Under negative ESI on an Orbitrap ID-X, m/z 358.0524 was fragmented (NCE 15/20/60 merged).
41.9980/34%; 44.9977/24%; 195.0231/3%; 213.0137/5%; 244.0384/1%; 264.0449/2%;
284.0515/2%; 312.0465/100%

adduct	[M+HCOO]-
formula	C12H9F6NO2
precursor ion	C13H10F6NO4-
diagnostic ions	41.9980 = cyanate
smiles	CC1NC(=O)OC1c1cc(C(F)(F)F)cc(C(F)(F)F)c1
